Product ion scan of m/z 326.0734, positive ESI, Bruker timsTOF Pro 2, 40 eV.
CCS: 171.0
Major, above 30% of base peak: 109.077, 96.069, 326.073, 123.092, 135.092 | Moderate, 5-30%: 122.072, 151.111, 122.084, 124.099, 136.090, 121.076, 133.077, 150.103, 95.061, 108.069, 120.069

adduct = [M+H]+
formula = C14H16ClN3O2S
groups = sulfonamide; benzene ring; imidazole; aryl chloride
smiles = Cc1cn2c(n1)CCC(NS(=O)(=O)c1ccccc1Cl)C2
name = 2-chloro-N-{2-methyl-5H,6H,7H,8H-imidazo[1,2-a]pyridin-6-yl}benzene-1-sulfonamide
